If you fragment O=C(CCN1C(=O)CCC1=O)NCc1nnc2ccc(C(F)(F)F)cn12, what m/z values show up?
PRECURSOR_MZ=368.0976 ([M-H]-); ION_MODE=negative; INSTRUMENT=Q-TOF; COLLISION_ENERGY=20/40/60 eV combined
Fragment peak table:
Abundant: 98.0255
Less abundant: 126.0103 146.0167 186.0297 269.0668 308.0792 328.0861 348.0908 368.0956
Low abundance: 95.0053 116.0256 119.0047 166.0225 255.0523
Ion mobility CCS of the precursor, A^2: 171.1
